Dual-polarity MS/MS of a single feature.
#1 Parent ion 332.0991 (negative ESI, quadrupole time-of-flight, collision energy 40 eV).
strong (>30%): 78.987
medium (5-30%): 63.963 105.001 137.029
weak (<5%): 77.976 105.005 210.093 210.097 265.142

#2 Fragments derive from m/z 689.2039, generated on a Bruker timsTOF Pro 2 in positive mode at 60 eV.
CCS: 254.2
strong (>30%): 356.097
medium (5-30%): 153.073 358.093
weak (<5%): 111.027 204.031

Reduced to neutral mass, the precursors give 333.1064 from 332.0991 as [M-H]-, 333.1073 from 689.2039 as [2M+Na]+.
{"formula": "C14H23NO4S2", "fragments": "from the [M-H]- precursor, 137.029 C4H9O3S-; 105.001 C3H5O2S-; 78.987 CH3O2S-; 63.963 O2S-", "smiles": "S(=O)(=O)(CCOC)CC(=O)NC(c1cccs1)C(C)(C)C"}
